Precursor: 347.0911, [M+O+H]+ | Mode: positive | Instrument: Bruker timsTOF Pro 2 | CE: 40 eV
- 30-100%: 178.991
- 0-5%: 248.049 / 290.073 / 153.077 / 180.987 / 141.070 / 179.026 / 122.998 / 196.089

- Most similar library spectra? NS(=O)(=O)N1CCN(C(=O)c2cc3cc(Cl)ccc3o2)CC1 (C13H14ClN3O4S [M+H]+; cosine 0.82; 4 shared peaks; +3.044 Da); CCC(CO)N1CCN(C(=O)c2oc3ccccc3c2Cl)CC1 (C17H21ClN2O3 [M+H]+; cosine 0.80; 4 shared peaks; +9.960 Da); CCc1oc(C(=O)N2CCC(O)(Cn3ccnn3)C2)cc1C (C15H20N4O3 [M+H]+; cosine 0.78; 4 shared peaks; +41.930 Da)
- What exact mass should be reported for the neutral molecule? 330.0884
- Predicted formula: C16H15ClN4O2
- Loss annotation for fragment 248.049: C3H5N3O
- Annotation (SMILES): N1(C(=O)c2oc3ccccc3c2Cl)CCN(c2ncc[nH]2)CC1
